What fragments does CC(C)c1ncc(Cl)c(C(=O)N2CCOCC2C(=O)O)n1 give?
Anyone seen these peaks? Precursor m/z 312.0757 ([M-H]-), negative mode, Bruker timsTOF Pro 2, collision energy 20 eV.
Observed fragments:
BIG PEAKS: 171.033. MID-SIZE PEAKS: 155.038 / 169.053 / 199.028. SMALL PEAKS: 268.086 / 312.077.
Collision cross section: 242.1
